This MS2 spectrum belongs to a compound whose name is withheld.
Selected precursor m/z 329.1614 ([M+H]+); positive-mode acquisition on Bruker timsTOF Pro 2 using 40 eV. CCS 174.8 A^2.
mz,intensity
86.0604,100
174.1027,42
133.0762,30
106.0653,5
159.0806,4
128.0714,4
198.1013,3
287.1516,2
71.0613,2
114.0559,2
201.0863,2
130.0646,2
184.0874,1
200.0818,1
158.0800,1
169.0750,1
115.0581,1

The [M+H]+ assignment implies a neutral mass of 329.1614 - 1.0073 = 328.1541 Da.
Mass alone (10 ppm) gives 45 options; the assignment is C17H20N4O3, error +1.8 ppm, RDBE 10.
Fragment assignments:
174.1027 C10H12N3+, loss of C7H9NO3
128.0714 C6H10NO2+, loss of C11H11N3O
86.0604 C4H8NO+, loss of C13H13N3O2
Portions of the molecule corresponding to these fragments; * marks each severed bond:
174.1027 *Nc1cn(C)nc1-c1ccccc1
128.0714 *C1CN(C(C)=O)CCO1
The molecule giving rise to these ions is CC(=O)N1CCOC(C(=O)Nc2cn(C)nc2-c2ccccc2)C1 (C17H20N4O3).
